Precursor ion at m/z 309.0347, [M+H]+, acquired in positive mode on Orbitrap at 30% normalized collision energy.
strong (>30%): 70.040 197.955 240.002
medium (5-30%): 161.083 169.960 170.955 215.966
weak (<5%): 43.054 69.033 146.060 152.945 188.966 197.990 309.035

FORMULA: C12H13BrN4O
SMILES: n1cnn(C(C)CC(=O)Nc2ccc(Br)cc2)c1
NAME: N-(4-bromophenyl)-3-(1H-1,2,4-triazol-1-yl)butanamide
